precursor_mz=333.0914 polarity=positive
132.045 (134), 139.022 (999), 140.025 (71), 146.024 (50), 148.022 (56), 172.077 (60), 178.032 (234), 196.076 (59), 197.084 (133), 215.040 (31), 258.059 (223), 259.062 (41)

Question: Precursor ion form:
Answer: [M+H]+
Question: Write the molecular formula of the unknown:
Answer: C16H16N2O4S
Question: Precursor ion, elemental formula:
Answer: C16H17N2O4S+
Question: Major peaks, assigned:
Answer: 258.059 C14H12NO2S+; 139.022 C7H7OS+; 132.045 C8H6NO+
Question: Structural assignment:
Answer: Cc1cc(C(=O)Nc2cccc(C(=O)NCC(=O)O)c2)sc1C
Question: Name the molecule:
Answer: 2-{[3-(4,5-dimethylthiophene-2-amido)phenyl]formamido}acetic acid
Question: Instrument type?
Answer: Bruker timsTOF Pro 2
Question: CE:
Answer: 40 eV
Question: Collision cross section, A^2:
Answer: 188.2
